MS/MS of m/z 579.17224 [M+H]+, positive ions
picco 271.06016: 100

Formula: C27H30O14
Smiles: CC1OC(Oc2ccc(-c3cc(=O)c4c(O)cc(OC5OC(CO)C(O)C(O)C5O)cc4o3)cc2)C(O)C(O)C1O
Instrument: Orbitrap ID-X
Collision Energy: 20% (normalized)
